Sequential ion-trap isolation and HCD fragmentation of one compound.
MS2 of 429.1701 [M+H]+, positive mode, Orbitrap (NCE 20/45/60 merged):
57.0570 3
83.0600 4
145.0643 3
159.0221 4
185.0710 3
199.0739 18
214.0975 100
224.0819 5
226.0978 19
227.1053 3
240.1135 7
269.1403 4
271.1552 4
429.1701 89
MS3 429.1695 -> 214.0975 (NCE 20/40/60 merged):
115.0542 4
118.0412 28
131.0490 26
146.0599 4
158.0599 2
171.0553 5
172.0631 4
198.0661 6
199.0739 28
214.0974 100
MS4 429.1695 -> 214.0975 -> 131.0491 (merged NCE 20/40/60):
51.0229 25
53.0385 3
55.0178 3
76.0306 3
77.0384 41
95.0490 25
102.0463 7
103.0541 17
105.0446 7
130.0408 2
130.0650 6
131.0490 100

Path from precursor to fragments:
C20H25N6O3S+ -(C8H13N3O2S)-> C12H12N3O+
- Which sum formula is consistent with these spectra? C20H24N6O3S
- Structure, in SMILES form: COc1ccccc1-c1ccc(N2CC(N(C)S(=O)(=O)c3c(C)n[nH]c3C)C2)nn1
